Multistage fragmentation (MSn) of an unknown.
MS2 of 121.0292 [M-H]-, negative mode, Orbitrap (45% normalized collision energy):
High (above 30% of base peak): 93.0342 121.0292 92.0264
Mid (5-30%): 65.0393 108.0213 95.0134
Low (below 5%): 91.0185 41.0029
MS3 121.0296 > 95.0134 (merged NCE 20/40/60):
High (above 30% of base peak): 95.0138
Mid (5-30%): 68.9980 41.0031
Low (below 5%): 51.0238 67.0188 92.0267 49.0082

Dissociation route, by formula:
C7H5O2- -(C2H2)-> C5H3O2-
Q: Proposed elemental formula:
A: C7H6O2
Q: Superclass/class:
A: Carbonyl compounds
Q: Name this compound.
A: 3-hydroxybenzaldehyde
Q: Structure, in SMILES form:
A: O=Cc1cccc(O)c1
